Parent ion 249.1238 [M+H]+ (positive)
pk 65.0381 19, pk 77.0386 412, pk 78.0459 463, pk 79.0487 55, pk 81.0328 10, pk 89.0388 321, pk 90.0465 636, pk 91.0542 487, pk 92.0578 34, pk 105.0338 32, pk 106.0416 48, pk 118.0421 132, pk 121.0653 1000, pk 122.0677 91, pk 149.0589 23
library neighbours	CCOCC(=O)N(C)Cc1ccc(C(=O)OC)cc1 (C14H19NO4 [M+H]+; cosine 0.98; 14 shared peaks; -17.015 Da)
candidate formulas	C13H16N2O3 (+1.7 ppm), C10H17FN2O4 (-2.9 ppm), C12H21ClO3 (-5.6 ppm), C13H19ClF2 (+8.8 ppm), C13H16F4 (-9.2 ppm); 11 CHNOPSFCl formulas within 10 ppm
formula	C13H16N2O3
precursor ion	C13H17N2O3+
diagnostic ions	105.0338 = benzoyl, 91.0542 = benzyl/tropylium, 77.0386 = phenyl
smiles	N1CCN(Cc2ccc(C(=O)OC)cc2)CC1=O
instrument	Bruker timsTOF Pro 2
collision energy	60 eV
ccs	163.7
